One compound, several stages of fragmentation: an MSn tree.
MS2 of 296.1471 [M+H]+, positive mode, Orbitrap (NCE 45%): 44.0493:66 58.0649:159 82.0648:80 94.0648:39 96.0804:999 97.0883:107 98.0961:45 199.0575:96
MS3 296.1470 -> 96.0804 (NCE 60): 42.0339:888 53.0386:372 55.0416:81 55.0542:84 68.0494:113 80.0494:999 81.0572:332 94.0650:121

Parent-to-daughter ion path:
C19H22NS+ -(C13H12S)-> C6H10N+
- Provide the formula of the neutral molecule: C19H21NS
- Is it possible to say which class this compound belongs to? Organoheterocyclic compounds > Cycloheptathiophenes
- Resolved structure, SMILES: CN1CCC(=C2c3ccccc3CCc3sccc32)CC1
- Identity: Pizotifen
